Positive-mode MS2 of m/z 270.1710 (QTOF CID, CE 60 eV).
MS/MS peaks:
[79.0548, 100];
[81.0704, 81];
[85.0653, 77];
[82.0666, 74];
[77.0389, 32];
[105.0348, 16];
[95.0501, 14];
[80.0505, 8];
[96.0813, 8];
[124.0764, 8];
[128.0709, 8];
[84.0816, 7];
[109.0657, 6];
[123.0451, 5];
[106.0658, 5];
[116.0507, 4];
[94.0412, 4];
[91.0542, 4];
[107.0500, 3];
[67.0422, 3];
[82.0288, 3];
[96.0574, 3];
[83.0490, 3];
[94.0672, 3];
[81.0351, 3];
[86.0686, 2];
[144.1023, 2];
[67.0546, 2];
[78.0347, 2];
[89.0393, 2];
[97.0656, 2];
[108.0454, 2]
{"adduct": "[M+H]+", "formula": "C14H23NO4", "smiles": "COC1(CC(=O)N2CCC(CC(=O)O)CC2)CCC1"}
